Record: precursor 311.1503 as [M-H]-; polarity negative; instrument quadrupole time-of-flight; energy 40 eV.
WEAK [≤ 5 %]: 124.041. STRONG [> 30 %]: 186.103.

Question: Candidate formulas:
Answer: C10H17FN10O (+1.6 ppm), C17H20N4O2 (-3.4 ppm), C10H25N4O5P (+4.2 ppm), C12H26ClFN4S (+8.0 ppm), C20H24OS (+8.9 ppm); 31 CHNOPSFCl formulas within 10 ppm
Question: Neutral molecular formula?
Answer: C17H20N4O2
Question: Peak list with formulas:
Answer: 186.103 C11H12N3-
Question: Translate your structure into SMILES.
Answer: Cc1cc(C)cc(-c2cc(NC(=O)C3CCNC(=O)C3)[nH]n2)c1
